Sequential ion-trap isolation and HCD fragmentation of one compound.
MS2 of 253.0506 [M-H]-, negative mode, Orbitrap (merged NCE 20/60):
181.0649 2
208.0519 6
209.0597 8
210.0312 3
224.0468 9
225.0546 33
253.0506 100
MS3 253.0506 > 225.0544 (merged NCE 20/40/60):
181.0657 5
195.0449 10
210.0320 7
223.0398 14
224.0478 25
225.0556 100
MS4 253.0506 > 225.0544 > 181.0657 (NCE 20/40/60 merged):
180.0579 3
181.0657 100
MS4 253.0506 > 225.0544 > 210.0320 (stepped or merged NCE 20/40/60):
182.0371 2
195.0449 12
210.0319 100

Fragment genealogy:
C15H9O4- -(CO)-> C14H9O3- -(CO2)-> C13H9O-
C15H9O4- -(CO)-> C14H9O3- -(CH3)-> C13H6O3-
1. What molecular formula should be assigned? C15H10O4
2. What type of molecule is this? Anthracenes
3. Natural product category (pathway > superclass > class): Polyketides / Polycyclic aromatic polyketides
4. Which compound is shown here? Rubiadin
5. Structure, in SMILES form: Cc1c(O)cc2c(c1O)C(=O)c1ccccc1C2=O
6. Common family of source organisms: Rubiaceae
